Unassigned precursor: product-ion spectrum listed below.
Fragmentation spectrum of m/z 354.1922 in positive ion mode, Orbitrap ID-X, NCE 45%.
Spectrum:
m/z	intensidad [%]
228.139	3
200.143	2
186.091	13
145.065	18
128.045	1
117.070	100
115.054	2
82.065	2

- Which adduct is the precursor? [M+H]+
- What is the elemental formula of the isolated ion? C19H24N5O2+
- Determine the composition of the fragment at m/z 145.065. C10H9O+
- what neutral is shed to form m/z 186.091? C7H12N4O
- Assigned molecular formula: C19H23N5O2
- Can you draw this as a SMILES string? NC(=O)c1ncn(C2CCN(C(=O)C3(c4ccccc4)CC3)CC2)c1N
